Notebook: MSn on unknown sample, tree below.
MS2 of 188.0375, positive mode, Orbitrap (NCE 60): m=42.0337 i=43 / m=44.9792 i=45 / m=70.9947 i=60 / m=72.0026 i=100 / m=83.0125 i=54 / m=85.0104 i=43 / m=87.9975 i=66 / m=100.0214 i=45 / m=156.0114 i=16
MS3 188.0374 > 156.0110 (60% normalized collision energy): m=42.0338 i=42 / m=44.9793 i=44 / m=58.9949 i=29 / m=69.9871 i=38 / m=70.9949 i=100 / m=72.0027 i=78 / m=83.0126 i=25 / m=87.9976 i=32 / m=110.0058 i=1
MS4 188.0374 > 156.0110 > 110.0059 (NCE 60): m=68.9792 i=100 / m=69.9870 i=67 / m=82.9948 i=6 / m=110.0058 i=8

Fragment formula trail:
C7H10NO3S+ -(CH4O)-> C6H6NO2S+ -(CH2O2)-> C5H4NS+
ADDUCT: [M+H]+
FORMULA: C7H9NO3S
SMILES: COCc1nc(C)c(C(=O)O)s1
